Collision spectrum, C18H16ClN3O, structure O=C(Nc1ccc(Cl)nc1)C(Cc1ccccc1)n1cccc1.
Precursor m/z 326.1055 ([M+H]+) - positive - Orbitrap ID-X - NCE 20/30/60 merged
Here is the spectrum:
170.096 100 C12H12N+
326.105 44 C18H17ClN3O+
91.054 35 C7H7+
168.081 17 C12H10N+
155.000 9 C6H4ClN2O+
153.070 8 C12H9+
129.021 6 C5H6ClN2+
155.073 4
